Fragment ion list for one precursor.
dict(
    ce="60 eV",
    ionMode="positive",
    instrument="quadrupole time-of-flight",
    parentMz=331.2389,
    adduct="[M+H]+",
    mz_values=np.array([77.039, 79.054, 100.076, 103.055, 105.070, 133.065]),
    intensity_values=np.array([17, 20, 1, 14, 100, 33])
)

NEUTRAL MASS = 330.2307
DIAGNOSTIC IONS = 77.039 = phenyl
FORMULA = C20H30N2O2
RDBE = 7
GROUPS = amide; tertiary amine; benzene ring; piperidine; morpholine
SMILES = Cc1cccc(C(=O)N2CCC(CCN3CCOCC3)CC2)c1C
NAME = 4-{2-[1-(2,3-dimethylbenzoyl)piperidin-4-yl]ethyl}morpholine
